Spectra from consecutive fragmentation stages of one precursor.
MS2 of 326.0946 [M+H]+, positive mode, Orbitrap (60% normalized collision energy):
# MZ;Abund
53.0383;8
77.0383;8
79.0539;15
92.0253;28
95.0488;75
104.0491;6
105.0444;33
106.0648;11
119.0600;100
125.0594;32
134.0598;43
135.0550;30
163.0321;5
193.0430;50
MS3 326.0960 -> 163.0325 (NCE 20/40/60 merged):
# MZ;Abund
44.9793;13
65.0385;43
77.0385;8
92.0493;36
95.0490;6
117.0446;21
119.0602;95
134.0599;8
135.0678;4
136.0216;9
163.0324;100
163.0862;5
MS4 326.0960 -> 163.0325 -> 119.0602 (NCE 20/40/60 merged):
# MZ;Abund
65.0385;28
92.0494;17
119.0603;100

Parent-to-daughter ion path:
C17H16N3O2S+ -(C9H9NO2)-> C8H7N2S+ -(CS)-> C7H7N2+
- What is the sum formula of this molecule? C17H15N3O2S
- SMILES: COc1ccc(C=NN=C2SCC(=O)N2c2ccccc2)cc1
